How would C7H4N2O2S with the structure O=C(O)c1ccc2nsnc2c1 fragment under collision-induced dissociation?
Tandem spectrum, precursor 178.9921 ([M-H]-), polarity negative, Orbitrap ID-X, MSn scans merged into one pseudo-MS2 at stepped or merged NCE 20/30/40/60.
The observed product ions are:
# m/z	intensité	attribution
50.0034	13
56.9802	30
57.9755	29
91.0301	50
108.9866	8
135.0020	100	C6H3N2S-
178.9916	18	C7H3N2O2S-
